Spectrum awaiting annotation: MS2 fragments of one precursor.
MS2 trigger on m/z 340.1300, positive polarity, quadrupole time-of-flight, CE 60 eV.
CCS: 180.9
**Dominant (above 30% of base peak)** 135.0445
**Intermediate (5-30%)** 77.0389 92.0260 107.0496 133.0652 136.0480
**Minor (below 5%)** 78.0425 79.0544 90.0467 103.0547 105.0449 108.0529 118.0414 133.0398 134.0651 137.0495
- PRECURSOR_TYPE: [M+H]+
- Mass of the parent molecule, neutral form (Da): 339.1219
- Formula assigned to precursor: C18H18N3O4+
- Which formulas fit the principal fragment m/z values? 135.0445 C8H7O2+, 107.0496 C7H7O+, 79.0544 C6H7+, 77.0389 C6H5+
- Peak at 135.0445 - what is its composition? C8H7O2+
- Identify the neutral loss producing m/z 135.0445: C10H11N3O2
- Any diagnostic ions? 77.0389 = phenyl
- Formula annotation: C18H17N3O4
- Anyone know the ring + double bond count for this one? 12
- What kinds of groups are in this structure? amide, methoxy, benzene ring
- Name: 3-{[5-(4-methoxyphenyl)-1,3,4-oxadiazol-2-yl]methoxy}-N-methylbenzamide
- What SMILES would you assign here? c1cc(OC)ccc1-c1nnc(COc2cccc(C(=O)NC)c2)o1
